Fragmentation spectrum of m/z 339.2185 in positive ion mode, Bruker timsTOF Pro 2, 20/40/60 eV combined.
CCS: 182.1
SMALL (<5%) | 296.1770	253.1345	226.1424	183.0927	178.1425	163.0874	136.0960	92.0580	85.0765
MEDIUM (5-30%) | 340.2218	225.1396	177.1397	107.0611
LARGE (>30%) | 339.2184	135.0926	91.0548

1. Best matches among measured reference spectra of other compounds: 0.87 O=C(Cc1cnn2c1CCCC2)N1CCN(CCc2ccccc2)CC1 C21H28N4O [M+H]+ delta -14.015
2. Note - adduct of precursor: [M+H]+
3. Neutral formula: C20H26N4O
4. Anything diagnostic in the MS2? 91.0548 = benzyl/tropylium
5. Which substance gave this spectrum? 1-(4-benzylpiperazin-1-yl)-2-{4H,5H,6H,7H-pyrazolo[1,5-a]pyridin-3-yl}ethan-1-one
6. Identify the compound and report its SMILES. O=C(Cc1cnn2c1CCCC2)N1CCN(Cc2ccccc2)CC1
